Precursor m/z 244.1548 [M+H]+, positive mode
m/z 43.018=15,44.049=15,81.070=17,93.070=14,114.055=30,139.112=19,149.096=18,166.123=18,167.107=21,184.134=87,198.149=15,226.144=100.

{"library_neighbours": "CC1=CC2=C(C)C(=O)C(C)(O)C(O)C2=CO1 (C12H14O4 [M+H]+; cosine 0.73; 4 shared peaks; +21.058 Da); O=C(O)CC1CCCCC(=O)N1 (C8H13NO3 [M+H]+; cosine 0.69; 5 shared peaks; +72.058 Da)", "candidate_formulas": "C12H21NO4 (+1.9 ppm), C13H17N5 (-3.6 ppm)", "formula": "C12H21NO4", "fragments": "226.144 C12H20NO3+; 184.134 C10H18NO2+; 167.107 C10H15O2+; 166.123 C10H16NO+; 149.096 C10H13O+; 139.112 C9H15O+; 114.055 C5H8NO2+; 81.070 C6H9+", "groups": "carboxylic acid; amide; ketone", "smiles": "CC(NC(C)=O)C(=O)CCCCC(C)C(=O)O", "name": "8-acetamido-2-methyl-7-oxononanoic acid", "instrument": "Orbitrap ID-X", "collision_energy": "stepped or merged NCE 15/20/60"}
